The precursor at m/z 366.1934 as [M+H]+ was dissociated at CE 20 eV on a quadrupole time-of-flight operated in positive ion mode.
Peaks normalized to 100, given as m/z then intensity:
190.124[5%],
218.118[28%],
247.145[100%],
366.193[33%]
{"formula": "C20H23N5O2", "smiles": "c12ccccn1c(CNCc1ccccc1OCC(=O)N1CCCC1)nn2"}
